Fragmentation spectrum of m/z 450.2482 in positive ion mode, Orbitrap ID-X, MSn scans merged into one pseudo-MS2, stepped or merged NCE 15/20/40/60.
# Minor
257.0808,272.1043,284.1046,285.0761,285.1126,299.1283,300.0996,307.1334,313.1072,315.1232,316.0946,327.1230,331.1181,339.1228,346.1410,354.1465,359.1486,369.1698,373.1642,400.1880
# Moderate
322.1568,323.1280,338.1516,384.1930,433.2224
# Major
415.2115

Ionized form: [M+NH4]+. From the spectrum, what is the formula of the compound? C24H32O7. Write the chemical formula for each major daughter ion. 415.2115 C24H31O6+; 384.1930 C23H28O5+; 338.1516 C21H22O4+. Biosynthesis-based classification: Shikimates and Phenylpropanoids / Lignans / Dibenzocyclooctadienes lignans. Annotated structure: COc1cc2c(c(OC)c1OC)-c1c(cc(OC)c(OC)c1OC)CC(C)(O)C(C)C2. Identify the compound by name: Schisandrin. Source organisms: Schisandra chinensis, Schisandra rubriflora, Schisandra sphenanthera and 10 more.
